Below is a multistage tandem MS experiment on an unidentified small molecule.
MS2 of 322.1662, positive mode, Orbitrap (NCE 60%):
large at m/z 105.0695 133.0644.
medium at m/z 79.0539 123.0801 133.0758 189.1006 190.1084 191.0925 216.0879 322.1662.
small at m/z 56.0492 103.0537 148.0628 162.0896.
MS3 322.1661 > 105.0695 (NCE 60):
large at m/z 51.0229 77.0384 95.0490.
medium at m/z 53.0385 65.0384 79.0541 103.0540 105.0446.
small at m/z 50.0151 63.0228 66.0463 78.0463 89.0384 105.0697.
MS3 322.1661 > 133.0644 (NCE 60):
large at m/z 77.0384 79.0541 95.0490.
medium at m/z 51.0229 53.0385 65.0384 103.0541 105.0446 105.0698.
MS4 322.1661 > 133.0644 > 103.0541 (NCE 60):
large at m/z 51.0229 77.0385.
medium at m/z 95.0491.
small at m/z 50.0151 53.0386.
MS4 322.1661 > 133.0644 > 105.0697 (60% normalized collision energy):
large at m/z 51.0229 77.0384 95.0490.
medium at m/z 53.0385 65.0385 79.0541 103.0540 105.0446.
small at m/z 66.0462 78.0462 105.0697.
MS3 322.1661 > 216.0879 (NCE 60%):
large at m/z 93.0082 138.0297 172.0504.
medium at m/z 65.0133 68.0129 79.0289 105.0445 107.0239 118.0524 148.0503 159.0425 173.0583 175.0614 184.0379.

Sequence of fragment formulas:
C18H20N5O+ -(C10H11N5O)-> C8H9+
C18H20N5O+ -(C9H11N5)-> C9H9O+ -(CH2O)-> C8H7+
C18H20N5O+ -(C9H11N5)-> C9H9O+ -(CO)-> C8H9+
C18H20N5O+ -(C8H10)-> C10H10N5O+
adduct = [M+H]+
formula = C18H19N5O
smiles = Cc1ccc(C)c(C(=O)Nc2cnc(-n3nc(C)cc3C)nc2)c1
